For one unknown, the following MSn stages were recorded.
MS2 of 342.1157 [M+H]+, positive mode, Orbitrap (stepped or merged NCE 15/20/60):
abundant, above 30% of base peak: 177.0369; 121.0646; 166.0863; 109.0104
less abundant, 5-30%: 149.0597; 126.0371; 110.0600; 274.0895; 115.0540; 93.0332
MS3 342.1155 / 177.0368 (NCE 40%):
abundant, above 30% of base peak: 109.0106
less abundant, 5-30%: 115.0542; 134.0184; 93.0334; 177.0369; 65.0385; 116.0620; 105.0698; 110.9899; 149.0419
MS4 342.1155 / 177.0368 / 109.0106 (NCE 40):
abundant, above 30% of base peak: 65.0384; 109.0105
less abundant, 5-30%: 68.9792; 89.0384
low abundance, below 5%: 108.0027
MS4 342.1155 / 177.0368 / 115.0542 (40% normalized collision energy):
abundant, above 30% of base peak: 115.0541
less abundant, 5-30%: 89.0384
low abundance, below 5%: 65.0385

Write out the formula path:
C19H20NO3S+, minus C9H11NO2 gives C10H9OS+, minus C4H4O gives C6H5S+
C19H20NO3S+, minus C9H11NO2 gives C10H9OS+, minus CH2OS gives C9H7+
formula	C19H19NO3S
smiles	COc1cccc(CC(=O)NCC(c2ccco2)c2cccs2)c1
